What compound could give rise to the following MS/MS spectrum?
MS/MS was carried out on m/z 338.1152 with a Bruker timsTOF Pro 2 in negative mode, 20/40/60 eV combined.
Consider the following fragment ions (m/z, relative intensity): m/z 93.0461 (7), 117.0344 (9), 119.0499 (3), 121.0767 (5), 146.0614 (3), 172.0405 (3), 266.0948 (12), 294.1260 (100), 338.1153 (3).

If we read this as [M-H]-, the neutral should be 338.1152 + 1.0073 = 339.1225 Da.
Filtering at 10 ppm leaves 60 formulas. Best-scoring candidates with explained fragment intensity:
C11H17N9O2S -0.3 ppm, 100%
C18H17N3O4 +1.7 ppm, 100%
C15H18FN3O5 -1.7 ppm, 100%
C13H18ClN7O2 +4.2 ppm, 100%
Parsimony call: C18H17N3O4 (+1.7 ppm, RDBE 12) beats C11H17N9O2S, which covers the fragments equally but needs more heteroatom kinds.
The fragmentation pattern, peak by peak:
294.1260 C17H16N3O2-, loss of carbon dioxide (CO2)
266.0948 C15H12N3O2-, loss of C3H4O2
121.0767 C7H9N2-, loss of C11H7NO4
117.0344 C8H5O-, loss of C10H11N3O3
93.0461 C5H5N2-, loss of C13H11NO4
Which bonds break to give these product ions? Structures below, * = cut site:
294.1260 *c1oc2ccccc2c1CNC(=O)c1cnn(C2CCC2)c1
121.0767 *c1cnn(C2CCC2)c1
117.0344 *c1oc2ccccc2c1*
Taken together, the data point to O=C(NCc1c(C(=O)O)oc2ccccc12)c1cnn(C2CCC2)c1 (C18H17N3O4).
